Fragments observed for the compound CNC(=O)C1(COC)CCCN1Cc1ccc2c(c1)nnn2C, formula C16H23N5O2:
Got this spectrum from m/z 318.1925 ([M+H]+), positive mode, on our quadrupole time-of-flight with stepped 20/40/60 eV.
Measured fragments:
118.0657 100 C8H8N+
146.0718 56 C8H8N3+
103.0421 40 C7H5N+
259.1561 19 C14H19N4O+
318.1929 18 C16H24N5O2+
77.0394 15 C6H5+
91.0548 8 C7H7+
76.0316 6 C6H4+
114.0918 4 C6H12NO+
171.1135 2 C8H15N2O2+
Ion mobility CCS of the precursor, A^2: 178.9
